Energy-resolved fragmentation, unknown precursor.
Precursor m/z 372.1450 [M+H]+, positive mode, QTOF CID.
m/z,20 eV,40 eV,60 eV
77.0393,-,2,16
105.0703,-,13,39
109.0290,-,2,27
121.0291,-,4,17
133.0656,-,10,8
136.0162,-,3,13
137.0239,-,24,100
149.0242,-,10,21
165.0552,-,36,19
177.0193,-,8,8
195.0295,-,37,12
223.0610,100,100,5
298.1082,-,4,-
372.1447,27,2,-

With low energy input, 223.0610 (C11H11O5+) is the prominent product ion; with high energy input, 137.0239 (C7H5O3+) is.
Q: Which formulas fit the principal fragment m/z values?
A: 223.0610 C11H11O5+; 195.0295 C9H7O5+; 165.0552 C9H9O3+; 149.0242 C8H5O3+; 137.0239 C7H5O3+; 133.0656 C9H9O+; 121.0291 C7H5O2+; 105.0703 C8H9+
Q: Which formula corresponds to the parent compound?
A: C20H21NO6
Q: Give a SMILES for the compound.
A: CCOc1cc(C(=O)NC2COc3ccccc3C2)ccc1OCC(=O)O
Q: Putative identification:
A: 2-{4-[(3,4-dihydro-2H-1-benzopyran-3-yl)carbamoyl]-2-ethoxyphenoxy}acetic acid
